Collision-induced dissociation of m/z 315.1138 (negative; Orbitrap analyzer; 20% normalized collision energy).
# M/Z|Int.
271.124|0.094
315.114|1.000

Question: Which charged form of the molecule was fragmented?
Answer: [M-H]-
Question: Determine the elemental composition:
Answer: C20H16N2O2
Question: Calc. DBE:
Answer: 14
Question: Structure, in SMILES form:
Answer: Cc1c(C#N)c(O)c(Cc2ccccc2)c(=O)n1-c1ccccc1
